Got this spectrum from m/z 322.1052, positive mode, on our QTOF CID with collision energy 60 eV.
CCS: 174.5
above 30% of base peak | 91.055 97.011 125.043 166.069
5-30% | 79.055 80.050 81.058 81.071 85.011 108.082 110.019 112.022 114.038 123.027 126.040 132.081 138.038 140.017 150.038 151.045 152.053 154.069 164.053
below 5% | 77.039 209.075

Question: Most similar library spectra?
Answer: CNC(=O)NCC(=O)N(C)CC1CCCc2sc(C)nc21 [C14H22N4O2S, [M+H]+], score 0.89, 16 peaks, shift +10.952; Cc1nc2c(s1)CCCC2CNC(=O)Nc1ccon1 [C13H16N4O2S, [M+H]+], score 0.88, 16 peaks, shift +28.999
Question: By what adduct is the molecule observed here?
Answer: [M+H]+
Question: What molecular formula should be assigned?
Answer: C15H19N3OS2
Question: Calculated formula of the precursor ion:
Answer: C15H20N3OS2+
Question: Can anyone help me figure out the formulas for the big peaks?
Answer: 166.069 C9H12NS+; 125.043 C7H9S+; 97.011 C5H5S+
Question: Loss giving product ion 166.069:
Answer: C6H8N2OS
Question: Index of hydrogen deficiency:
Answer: 8
Question: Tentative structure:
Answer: Cc1nc2c(s1)CCCC2CNC(=O)Nc1cscc1C
